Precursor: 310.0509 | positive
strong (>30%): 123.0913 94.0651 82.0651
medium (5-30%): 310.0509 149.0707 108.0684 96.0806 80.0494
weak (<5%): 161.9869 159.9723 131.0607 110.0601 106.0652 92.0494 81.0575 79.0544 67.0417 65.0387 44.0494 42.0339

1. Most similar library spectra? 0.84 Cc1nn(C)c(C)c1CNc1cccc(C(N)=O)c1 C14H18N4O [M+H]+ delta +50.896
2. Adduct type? [M+H-H2O]+
3. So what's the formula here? C14H15Cl2N3O2
4. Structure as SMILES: Cn1cccc1C(O)CNC(=O)Nc1ccc(Cl)c(Cl)c1
5. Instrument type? Orbitrap ID-X
6. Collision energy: stepped or merged NCE 20/30/60
